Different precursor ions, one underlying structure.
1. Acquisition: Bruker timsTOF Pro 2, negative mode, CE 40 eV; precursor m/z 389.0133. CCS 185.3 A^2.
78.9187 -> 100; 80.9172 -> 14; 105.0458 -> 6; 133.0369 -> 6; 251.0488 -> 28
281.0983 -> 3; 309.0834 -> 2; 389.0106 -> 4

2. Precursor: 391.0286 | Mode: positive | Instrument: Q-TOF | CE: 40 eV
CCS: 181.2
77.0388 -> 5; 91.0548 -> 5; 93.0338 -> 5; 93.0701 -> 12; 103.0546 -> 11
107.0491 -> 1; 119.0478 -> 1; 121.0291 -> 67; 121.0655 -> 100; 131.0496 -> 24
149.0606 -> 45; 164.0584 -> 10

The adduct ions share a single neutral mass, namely 390.0206 from 389.0133 as [M-H]-; 390.0213 from 391.0286 as [M+H]+.
1. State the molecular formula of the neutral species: C17H15BrN2O4
2. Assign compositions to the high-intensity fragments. from the [M+H]+ precursor, 149.0606 C9H9O2+; 131.0496 C9H7O+; 121.0655 C8H9O+; 121.0291 C7H5O2+; 93.0701 C7H9+
3. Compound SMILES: CCOc1ccccc1C(=O)Nc1cc2c(cc1Br)NC(=O)CO2
4. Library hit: N-(6-bromo-3-oxo-3,4-dihydro-2H-1,4-benzoxazin-7-yl)-2-ethoxybenzamide
